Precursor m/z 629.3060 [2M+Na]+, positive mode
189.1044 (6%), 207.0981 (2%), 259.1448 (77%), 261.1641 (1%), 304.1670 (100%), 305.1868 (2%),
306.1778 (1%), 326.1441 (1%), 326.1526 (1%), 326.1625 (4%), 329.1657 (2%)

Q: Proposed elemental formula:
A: C16H21N3O3
Q: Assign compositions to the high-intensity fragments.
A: 259.1448 C15H19N2O2+
Q: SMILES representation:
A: NC(=O)C1c2ccccc2CCN1CC(=O)N1CCOCC1
Q: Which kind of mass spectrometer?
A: Bruker timsTOF Pro 2
Q: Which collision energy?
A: 40 eV
Q: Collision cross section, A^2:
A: 224.7
